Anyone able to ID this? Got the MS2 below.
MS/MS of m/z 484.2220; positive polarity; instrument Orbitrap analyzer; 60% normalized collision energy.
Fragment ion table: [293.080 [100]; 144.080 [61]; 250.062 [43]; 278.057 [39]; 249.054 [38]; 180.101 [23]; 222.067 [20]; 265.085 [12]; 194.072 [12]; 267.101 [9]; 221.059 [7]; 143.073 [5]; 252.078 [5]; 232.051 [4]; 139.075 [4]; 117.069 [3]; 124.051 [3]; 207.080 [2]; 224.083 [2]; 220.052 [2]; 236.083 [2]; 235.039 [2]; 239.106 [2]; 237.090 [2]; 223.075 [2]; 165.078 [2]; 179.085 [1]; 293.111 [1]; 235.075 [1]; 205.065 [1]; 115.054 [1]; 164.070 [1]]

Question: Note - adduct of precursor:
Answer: [M+H]+
Question: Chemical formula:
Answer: C29H29N3O4
Question: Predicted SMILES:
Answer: COc1ccc(C2C(C(=O)NCCc3c[nH]c4ccccc34)c3ccccc3C(=O)N2C)cc1OC
